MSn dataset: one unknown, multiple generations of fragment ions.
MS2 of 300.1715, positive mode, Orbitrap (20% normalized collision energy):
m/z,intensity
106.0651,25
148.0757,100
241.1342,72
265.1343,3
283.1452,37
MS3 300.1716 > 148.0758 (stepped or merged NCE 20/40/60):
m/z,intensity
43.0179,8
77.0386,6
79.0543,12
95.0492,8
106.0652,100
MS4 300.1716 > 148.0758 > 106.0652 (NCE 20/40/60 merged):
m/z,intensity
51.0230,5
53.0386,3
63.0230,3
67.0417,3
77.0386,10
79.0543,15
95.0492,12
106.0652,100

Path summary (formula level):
C17H22N3O2+ -(C8H12N2O)-> C9H10NO+ -(C2H2O)-> C7H8N+
Question: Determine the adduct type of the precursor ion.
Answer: [M+NH4]+
Question: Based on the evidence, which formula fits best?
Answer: C17H18N2O2
Question: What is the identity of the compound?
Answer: 4',4''-Methylenebis(acetanilide)
Question: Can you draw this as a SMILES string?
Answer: CC(=O)Nc1ccc(Cc2ccc(NC(C)=O)cc2)cc1
